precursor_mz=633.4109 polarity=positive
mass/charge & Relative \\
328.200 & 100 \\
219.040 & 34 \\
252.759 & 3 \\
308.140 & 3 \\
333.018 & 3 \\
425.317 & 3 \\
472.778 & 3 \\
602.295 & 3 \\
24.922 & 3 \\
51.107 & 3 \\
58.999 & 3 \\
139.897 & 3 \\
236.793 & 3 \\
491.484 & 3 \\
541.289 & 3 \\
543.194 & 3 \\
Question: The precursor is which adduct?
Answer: [2M+Na]+
Question: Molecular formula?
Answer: C17H27N3O2
Question: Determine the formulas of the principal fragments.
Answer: 328.200 C17H27N3NaO2+
Question: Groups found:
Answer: methoxy, aniline nitrogen, urea, benzene ring, pyrrolidine
Question: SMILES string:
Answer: CCC(C)NC(=O)NCC1CCN(c2cccc(OC)c2)C1
Question: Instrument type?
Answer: Bruker timsTOF Pro 2
Question: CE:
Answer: 60 eV
Question: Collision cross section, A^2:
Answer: 235.6
